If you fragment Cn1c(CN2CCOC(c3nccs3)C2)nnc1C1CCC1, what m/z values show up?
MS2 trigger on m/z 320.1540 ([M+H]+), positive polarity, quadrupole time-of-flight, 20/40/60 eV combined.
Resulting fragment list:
above 30% of base peak: 183.0597 [C8H11N2OS+] 320.1549 [C15H22N5OS+] 112.0226 [C5H6NS+] 235.1560 [C12H19N4O+]
5-30%: 98.0613 [C5H8NO+] 150.1039 [C8H12N3+] 155.0647 [C7H11N2S+] 122.0725 [C6H8N3+] 100.0226 [C4H6NS+]
below 5%: 193.1456 [C10H17N4+] 84.0456 [C4H6NO+] 153.0491 [C7H9N2S+] 86.0071 [C3H4NS+] 138.1035 [C7H12N3+] 110.0723 [C5H8N3+]
CCS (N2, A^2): 174.4
